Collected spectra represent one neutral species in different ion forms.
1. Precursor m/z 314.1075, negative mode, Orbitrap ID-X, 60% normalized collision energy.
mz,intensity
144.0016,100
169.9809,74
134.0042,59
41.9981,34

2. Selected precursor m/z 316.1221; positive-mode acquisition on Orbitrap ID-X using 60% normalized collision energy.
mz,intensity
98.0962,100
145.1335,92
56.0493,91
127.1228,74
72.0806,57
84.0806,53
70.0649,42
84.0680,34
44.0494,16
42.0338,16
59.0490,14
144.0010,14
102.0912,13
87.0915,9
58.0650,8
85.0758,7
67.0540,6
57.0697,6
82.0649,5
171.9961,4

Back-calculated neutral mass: 315.1148 from 314.1075 as [M-H]-; 315.1148 from 316.1221 as [M+H]+.
Question: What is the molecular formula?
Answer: C14H19ClFN3O2
Question: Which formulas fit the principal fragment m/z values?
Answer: from the [M+H]+ precursor, 145.1335 C7H17N2O+; 127.1228 C7H15N2+; 98.0962 C6H12N+; 72.0806 C4H10N+; 56.0493 C3H6N+
Question: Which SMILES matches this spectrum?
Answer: CC(O)CN1CCN(C(=O)Nc2cc(F)cc(Cl)c2)CC1
